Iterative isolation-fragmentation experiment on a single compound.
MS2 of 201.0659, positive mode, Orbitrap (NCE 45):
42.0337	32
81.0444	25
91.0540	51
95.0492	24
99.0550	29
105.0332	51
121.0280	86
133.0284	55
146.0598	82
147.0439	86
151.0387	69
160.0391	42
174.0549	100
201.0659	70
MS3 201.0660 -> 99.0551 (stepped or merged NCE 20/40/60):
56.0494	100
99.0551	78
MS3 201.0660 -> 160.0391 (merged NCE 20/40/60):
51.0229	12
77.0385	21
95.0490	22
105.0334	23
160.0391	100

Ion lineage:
C11H9N2O2+ -(C7H2O)-> C4H7N2O+
C11H9N2O2+ -(C2H3N)-> C9H6NO2+
ADDUCT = [M+H-H2O]+
FORMULA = C11H10N2O3
SMILES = Cn1cc(Oc2ccccc2C(=O)O)cn1
